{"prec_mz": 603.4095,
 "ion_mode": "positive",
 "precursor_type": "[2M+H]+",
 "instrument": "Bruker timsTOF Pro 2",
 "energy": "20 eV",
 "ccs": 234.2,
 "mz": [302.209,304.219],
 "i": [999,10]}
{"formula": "C15H23N7", "fragments": "302.209 C15H24N7+"}
